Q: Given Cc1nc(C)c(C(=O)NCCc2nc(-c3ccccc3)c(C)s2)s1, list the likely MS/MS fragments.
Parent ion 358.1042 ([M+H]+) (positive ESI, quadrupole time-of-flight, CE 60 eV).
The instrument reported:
dominant (above 30% of base peak): 112.022 [C5H6NS+] 115.055 134.019 149.043 202.069 [C12H12NS+]
intermediate (5-30%): 70.996 105.071 116.062
